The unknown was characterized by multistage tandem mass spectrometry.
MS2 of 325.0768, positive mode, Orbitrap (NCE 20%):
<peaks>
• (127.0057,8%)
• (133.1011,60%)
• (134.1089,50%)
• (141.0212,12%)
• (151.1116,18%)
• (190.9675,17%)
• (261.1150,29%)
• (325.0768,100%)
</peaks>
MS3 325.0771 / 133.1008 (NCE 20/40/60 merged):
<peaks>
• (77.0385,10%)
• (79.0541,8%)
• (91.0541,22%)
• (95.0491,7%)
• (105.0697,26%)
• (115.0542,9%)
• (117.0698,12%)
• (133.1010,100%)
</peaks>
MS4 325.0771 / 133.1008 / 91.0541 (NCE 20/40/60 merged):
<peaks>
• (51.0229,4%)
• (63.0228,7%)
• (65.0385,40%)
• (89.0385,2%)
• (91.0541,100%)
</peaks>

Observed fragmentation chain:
C15H18ClN2O2S+, minus C5H5ClN2O2S gives C10H13+, minus C3H6 gives C7H7+
Q: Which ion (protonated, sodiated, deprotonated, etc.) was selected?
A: [M+H]+
Q: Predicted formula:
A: C15H17ClN2O2S
Q: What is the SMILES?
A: Cc1cc(C)c(C)c(S(=O)(=O)Nc2ccc(Cl)cn2)c1C
Q: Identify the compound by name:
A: N-(5-chloro-2-pyridinyl)-2,3,5,6-tetramethylbenzenesulfonamide
